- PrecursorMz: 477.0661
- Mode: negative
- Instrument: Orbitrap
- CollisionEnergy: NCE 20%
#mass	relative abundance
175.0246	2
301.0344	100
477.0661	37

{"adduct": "[M-H]-", "formula": "C21H18O13", "name": "quercetin 3-O-glucuronide", "smiles": "O=C(O)C1OC(Oc2c(-c3ccc(O)c(O)c3)oc3cc(O)cc(O)c3c2=O)C(O)C(O)C1O"}
